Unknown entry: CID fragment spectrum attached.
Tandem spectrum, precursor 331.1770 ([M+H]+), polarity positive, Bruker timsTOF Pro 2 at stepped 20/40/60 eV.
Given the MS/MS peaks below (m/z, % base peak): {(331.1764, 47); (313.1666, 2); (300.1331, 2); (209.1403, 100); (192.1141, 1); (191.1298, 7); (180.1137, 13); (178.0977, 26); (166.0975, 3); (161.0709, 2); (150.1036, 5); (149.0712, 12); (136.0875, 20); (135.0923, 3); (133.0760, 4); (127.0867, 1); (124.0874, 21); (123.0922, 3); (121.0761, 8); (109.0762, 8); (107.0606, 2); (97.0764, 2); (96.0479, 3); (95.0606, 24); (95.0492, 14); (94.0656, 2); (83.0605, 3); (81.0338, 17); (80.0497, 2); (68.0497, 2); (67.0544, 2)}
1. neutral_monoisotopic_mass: 330.1692
2. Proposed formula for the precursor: C17H23N4O3+
3. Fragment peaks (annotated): 209.1403 C10H17N4O+; 178.0977 C9H12N3O+; 95.0606 C5H7N2+
4. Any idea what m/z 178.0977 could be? C9H12N3O+
5. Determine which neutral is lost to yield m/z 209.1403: C7H6O2
6. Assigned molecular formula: C17H22N4O3
7. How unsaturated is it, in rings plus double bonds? 9
8. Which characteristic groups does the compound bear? amide, pyrrolidine, furan, pyrazole
9. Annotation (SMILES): CNC(=O)C1CN(C(=O)CCc2ccoc2)CC1c1cnn(C)c1
10. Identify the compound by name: (3R,4S)-1-[3-(furan-3-yl)propanoyl]-N-methyl-4-(1-methyl-1H-pyrazol-4-yl)pyrrolidine-3-carboxamide
